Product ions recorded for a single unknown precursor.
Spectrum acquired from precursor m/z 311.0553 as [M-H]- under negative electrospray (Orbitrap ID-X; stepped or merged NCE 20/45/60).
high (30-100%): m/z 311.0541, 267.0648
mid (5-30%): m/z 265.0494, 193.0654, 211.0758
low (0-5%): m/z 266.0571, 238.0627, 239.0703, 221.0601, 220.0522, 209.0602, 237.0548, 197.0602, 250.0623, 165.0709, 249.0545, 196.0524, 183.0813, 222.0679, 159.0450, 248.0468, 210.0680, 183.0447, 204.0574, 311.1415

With [M-H]- as the ion type, we get M = 311.0553 + 1.0073 = 312.0626.
5 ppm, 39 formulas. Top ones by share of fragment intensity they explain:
C15H14F2O3S -1.9 ppm, 93%
C6H16F3N4O3PS -2.3 ppm, 100%
C17H12O6 -2.6 ppm, 100%
C8H14FN4O6P -3.0 ppm, 100%
C9H14ClFN4O5 -3.5 ppm, 96%
Fragment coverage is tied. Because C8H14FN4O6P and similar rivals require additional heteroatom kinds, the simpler C17H12O6 is chosen (-2.6 ppm; RDBE 12).
Assigned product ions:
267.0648 C16H11O4-, loss of carbon dioxide (CO2)
266.0571 C16H10O4-, loss of CHO2
265.0494 C16H9O4-, loss of formic acid (or H2O + CO) (CH2O2)
239.0703 C15H11O3-, loss of C2O3
238.0627 C15H10O3-, loss of C2HO3
221.0601 C15H9O2-, loss of C2H2O4
220.0522 C15H8O2-, loss of C2H3O4
Interpreted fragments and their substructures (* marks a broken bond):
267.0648 *c1cc(-c2ccc(O)c(O)c2)c2cc(O)c(O)cc2c1
266.0571 *c1cc(-c2ccc(O)c(O)c2)c2cc(O)c(O)cc2c1
265.0494 *c1cc(-c2ccc(O)c(O)c2)c2cc(O)c(O)cc2c1
Which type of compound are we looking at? Naphthalenecarboxylic acids and derivatives
The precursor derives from KS IV (C17H12O6), SMILES O=C(O)c1cc(-c2ccc(O)c(O)c2)c2cc(O)c(O)cc2c1.
